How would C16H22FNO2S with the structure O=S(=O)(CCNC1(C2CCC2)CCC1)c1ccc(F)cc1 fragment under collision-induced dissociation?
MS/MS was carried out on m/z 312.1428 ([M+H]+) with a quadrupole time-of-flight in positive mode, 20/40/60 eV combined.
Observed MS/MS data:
65.039: 44
67.054: 349
79.054: 57
81.070: 108
95.030: 132
109.102: 345
158.991: 132
187.023: 49
204.050: 1000
206.047: 62
312.143: 60
